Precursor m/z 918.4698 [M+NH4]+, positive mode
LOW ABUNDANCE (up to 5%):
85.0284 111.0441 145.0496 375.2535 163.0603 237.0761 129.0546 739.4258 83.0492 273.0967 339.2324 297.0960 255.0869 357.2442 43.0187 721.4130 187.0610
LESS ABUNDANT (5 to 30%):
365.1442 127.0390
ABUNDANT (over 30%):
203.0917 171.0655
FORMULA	C44H68O19
PRECURSOR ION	C44H72NO19+
FRAGMENTS	365.1442 C15H25O10+; 203.0917 C9H15O5+; 171.0655 C8H11O4+
CLASS	Lipids and lipid-like molecules > Steroids and steroid derivatives > Steroid lactones
SMILES	COC1CC(OC2CCC3(C)C(CCC4C3CCC3(C)C(C5=CC(=O)OC5)C(OC(C)=O)CC43O)C2)OC(C)C1OC1OC(COC2OC(CO)C(O)C(O)C2O)C(O)C(O)C1O
NAME	challenge-055
MAIN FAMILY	Apocynaceae
INSTRUMENT	Orbitrap ID-X
COLLISION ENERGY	NCE 20
